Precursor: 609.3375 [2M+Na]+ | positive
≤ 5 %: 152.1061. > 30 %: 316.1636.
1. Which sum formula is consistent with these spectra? C15H23N3O3
2. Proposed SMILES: CCOc1ncccc1NC(=O)N1CCCC1CC(C)O
3. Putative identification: N-(2-ethoxypyridin-3-yl)-2-(2-hydroxypropyl)pyrrolidine-1-carboxamide
4. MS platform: Bruker timsTOF Pro 2
5. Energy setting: 20 eV
6. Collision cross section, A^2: 243.4
